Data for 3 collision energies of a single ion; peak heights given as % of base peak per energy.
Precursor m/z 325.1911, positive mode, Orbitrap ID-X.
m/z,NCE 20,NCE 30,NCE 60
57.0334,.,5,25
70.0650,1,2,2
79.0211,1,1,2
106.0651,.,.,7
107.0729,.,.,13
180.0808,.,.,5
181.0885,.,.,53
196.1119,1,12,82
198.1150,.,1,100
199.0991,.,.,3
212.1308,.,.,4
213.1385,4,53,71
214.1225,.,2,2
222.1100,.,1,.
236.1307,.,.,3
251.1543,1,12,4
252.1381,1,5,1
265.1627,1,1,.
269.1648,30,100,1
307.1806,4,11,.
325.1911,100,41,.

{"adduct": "[M+H]+", "fragments": "307.1806 C20H23N2O+; 269.1648 C17H21N2O+; 251.1543 C17H19N2+; 213.1385 C14H17N2+; 196.1119 C14H14N+; 107.0729 C7H9N+; 57.0334 C3H5O+", "formula": "C20H24N2O2", "smiles": "CCC(=O)Nc1ccc(-c2ccc(NC(=O)CC)c(C)c2)cc1C", "name": "N-[3,3'-dimethyl-4'-(propionylamino)[1,1'-biphenyl]-4-yl]propanamide"}
